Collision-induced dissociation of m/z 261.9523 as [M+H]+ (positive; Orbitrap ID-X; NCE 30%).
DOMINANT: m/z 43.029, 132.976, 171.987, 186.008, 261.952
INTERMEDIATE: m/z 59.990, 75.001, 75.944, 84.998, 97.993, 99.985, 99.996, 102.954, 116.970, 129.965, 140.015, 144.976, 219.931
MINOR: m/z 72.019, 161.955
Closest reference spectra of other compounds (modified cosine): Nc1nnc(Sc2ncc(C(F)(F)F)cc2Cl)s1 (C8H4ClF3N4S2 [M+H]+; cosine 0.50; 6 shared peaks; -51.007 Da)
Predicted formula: C5H3N5O2S3
Formula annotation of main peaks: 161.955 C3H2N2O2S2+; 132.976 C2H3N3S2+; 129.965 C3H2N2S2+; 116.970 C3H3NS2+; 99.996 C2H2N3S+; 97.993 C3H2N2S+; 84.998 C3H3NS+
Resolved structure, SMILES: Nc1nnc(Sc2ncc([N+](=O)[O-])s2)s1
